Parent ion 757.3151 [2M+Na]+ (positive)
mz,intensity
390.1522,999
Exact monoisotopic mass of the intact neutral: 367.1620
Give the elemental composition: C17H20F3N5O
Instrument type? Bruker timsTOF Pro 2
Collision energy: 40 eV
Collision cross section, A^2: 267.9
